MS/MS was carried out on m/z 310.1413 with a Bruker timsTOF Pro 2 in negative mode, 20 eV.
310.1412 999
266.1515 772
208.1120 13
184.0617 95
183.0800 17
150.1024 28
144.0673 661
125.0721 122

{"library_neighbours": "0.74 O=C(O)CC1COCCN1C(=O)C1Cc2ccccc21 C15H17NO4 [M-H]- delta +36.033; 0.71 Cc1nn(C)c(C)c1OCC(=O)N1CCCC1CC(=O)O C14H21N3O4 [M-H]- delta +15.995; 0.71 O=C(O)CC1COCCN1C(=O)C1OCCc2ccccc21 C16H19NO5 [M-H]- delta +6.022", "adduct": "[M-H]-", "candidate_formulas": "C14H21N3O5 (+1.5 ppm), C7H18F5N7O (-2.3 ppm), C14H21F4NO2 (-7.3 ppm); 27 CHNOPSFCl formulas within 10 ppm", "formula": "C14H21N3O5", "smiles": "Cc1nn(C)c(C)c1OCC(=O)N1CCOCC1CC(=O)O"}
